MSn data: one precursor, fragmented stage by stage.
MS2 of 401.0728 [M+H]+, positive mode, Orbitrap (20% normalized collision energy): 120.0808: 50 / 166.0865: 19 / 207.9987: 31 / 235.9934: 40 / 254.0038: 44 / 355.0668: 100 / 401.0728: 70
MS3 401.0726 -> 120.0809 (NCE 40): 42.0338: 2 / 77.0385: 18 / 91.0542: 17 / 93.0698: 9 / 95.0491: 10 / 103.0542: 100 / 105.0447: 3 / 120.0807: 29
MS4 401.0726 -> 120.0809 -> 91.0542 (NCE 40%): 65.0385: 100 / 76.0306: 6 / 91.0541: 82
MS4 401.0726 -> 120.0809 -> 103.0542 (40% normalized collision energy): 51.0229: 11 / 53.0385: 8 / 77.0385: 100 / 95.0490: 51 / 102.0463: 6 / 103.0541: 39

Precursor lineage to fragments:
C20H18ClN2O3S+ -(C12H8ClNO3S)-> C8H10N+ -(CH3N)-> C7H7+
C20H18ClN2O3S+ -(C12H8ClNO3S)-> C8H10N+ -(H3N)-> C8H7+
Q: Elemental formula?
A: C20H17ClN2O3S
Q: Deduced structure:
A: O=C(Cc1csc(-c2ccc(Cl)cc2)n1)NC(Cc1ccccc1)C(=O)O
